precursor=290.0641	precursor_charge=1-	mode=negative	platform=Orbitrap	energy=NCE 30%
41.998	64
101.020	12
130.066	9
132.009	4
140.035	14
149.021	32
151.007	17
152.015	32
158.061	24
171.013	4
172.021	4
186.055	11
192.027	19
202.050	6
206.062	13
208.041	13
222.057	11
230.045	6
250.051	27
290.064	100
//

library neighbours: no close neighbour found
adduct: [M-H]-
formula: C12H12F3NO4
rdbe: 6
smiles: Cc1occ(C(F)(F)F)c1C(=O)NCC1(C(=O)O)CC1
